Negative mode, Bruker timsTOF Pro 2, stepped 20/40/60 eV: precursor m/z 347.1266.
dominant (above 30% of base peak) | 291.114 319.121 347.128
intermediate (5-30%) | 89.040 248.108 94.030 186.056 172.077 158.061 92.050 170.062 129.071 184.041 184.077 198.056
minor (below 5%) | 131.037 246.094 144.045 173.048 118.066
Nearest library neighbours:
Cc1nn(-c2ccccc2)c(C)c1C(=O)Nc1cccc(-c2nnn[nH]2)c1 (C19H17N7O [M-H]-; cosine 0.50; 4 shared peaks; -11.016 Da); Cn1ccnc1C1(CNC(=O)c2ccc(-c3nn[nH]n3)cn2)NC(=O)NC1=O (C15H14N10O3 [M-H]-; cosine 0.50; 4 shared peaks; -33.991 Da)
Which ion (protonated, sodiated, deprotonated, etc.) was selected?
[M-H]-
neutral_monoisotopic_mass:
348.1335
Formula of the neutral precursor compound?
C18H16N6O2
Annotated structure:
O=C(NC1CCN(c2ccccc2)C1=O)c1ccc(-c2nnn[nH]2)cc1
